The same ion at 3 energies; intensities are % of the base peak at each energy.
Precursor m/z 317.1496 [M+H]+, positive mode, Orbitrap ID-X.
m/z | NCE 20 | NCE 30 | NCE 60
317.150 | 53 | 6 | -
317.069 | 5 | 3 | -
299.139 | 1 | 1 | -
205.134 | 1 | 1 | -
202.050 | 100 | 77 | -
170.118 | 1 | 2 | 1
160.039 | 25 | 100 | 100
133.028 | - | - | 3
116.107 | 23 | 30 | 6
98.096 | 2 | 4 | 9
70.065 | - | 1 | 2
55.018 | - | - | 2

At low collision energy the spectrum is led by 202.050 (C11H8NO3+); at high energy, 160.039 (C9H6NO2+) takes over.
What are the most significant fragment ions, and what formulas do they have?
202.050 C11H8NO3+; 160.039 C9H6NO2+; 116.107 C6H14NO+
Which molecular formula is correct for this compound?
C17H20N2O4
SMILES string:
N1(C(=O)CCN2C(=O)c3ccccc3C2=O)CC(C)OC(C)C1
